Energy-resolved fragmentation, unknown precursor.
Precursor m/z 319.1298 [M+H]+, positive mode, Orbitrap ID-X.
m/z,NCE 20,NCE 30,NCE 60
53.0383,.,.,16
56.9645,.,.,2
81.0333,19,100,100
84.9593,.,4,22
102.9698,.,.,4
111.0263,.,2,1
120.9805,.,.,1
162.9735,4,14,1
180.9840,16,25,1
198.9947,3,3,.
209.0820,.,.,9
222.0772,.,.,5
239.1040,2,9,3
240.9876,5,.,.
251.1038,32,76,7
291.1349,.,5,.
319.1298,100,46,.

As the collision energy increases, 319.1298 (C17H15N6O+) gives way to 81.0333 (C5H5O+) as the dominant ion.
Q: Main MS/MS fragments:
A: 251.1038 C13H11N6+, 81.0333 C5H5O+, 53.0383 C4H5+
Q: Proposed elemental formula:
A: C17H14N6O
Q: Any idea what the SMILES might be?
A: c1ccc(Nc2nc(NCc3ccco3)nc3nccnc23)cc1
